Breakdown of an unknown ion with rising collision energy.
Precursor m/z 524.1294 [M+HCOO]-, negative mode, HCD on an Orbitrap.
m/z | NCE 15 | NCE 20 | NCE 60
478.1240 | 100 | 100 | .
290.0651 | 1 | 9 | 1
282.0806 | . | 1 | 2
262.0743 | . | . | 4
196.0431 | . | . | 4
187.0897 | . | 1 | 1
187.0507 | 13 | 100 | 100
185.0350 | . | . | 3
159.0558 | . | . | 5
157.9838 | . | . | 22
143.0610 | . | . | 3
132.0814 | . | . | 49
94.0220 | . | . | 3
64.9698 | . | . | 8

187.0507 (C10H7N2O2-) becomes the base peak at high energy, while 478.1240 (C25H21FN3O4S-) holds that role at low energy.
Dominant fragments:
478.1240 C25H21FN3O4S-, 187.0507 C10H7N2O2-, 132.0814 C9H10N-
Based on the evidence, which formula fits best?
C25H22FN3O4S
Structure, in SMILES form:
CC1Cc2ccccc2N1S(=O)(=O)c1ccc(F)c(C(=O)Nc2ccc3c(c2)CCC(=O)N3)c1
